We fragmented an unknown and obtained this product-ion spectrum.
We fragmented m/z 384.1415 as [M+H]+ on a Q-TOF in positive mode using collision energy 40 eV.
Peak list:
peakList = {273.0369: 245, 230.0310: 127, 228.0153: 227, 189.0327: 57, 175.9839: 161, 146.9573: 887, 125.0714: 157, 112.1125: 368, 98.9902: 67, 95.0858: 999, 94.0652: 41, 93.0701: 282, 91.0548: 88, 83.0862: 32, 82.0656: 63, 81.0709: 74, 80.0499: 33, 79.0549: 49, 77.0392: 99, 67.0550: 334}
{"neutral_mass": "383.1337", "precursor_ion": "C17H26N3O3S2+", "fragments": "273.0369 C10H13N2O3S2+, 228.0153 C9H10NO2S2+, 175.9839 C5H6NO2S2+, 146.9573 C4H3O2S2+, 112.1125 C7H14N+, 95.0858 C7H11+, 93.0701 C7H9+, 67.0550 C5H7+", "formula": "C17H25N3O3S2", "rdbe": "7", "groups": "sulfonamide; urea; pyrrolidine; thiophene", "smiles": "O=C(NCC1CCN(S(=O)(=O)c2cccs2)C1)N1CC(CC2CC2)C1"}
